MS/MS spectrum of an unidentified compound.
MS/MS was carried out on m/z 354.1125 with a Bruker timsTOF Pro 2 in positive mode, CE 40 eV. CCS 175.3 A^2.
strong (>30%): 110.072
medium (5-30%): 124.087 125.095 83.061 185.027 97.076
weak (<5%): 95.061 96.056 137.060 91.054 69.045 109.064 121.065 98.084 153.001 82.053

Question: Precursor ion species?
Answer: [M+H]+
Question: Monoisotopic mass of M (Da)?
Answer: 353.1045
Question: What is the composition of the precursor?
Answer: C15H20N3O5S+
Question: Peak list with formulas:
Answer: 185.027 C8H9O3S+; 124.087 C6H10N3+; 110.072 C5H8N3+; 95.061 C5H7N2+; 83.061 C4H7N2+
Question: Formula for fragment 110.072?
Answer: C5H8N3+
Question: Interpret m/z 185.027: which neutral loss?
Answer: C7H11N3O2
Question: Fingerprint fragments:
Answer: 91.054 = benzyl/tropylium
Question: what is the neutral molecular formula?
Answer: C15H19N3O5S
Question: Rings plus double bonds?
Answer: 8
Question: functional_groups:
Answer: carboxylic acid, methoxy, sulfonamide, benzene ring, pyrazole
Question: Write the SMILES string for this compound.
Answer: CCN(c1cnn(C)c1)S(=O)(=O)c1cc(CC(=O)O)ccc1OC
